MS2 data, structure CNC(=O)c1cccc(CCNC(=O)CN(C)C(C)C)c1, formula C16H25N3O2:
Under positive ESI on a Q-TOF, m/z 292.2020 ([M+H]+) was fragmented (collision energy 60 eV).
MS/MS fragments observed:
S >30%: m/z 105.0705 [C8H9+] / 103.0549 [C8H7+] / 131.0500 [C9H7O+] / 133.0658 [C9H9O+] / 86.0967 [C5H12N+]
M 5-30%: m/z 79.0545 [C6H7+] / 147.0693 [C9H9NO+] / 162.0917 [C10H12NO+] / 144.0805 [C10H10N+] / 77.0391 [C6H5+] / 91.0544 [C7H7+] / 120.0819 [C8H10N+]
